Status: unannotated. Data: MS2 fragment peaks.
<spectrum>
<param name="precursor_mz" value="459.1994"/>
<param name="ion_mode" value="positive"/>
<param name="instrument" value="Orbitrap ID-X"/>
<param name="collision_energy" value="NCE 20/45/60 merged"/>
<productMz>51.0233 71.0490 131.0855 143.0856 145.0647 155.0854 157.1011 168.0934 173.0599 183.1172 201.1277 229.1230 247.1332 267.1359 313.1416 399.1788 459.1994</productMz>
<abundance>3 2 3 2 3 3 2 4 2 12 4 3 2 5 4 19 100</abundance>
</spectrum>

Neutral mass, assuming [M+Na]+: 459.1994 - 22.9892 = 436.2102 Da.
Against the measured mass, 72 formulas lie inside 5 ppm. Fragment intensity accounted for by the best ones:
C18H29N8O3P +0.4 ppm, 100%
C23H32O8 +1.1 ppm, 100%
C22H30F2N4OS -1.5 ppm, 100%
C17H25FN10O3 +1.5 ppm, 100%
C24H28N4O4 -2.0 ppm, 100%
Tied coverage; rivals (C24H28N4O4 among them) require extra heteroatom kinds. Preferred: C23H32O8, +1.1 ppm, RDBE 8.
What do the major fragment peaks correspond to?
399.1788 C21H28NaO6+, loss of acetic acid (C2H4O2)
313.1416 C17H22NaO4+, loss of C6H10O4
267.1359 C16H20NaO2+, loss of C7H12O6
Biosynthetic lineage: Terpenoids > Sesquiterpenoids > Germacrane sesquiterpenoids
It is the C23H32O8 compound drawn as C1(C(C)CCCOC(C)=O)=C(COC(=O)C(C)C)CC2OC(=O)C(=C)C2C1OC(C)=O.
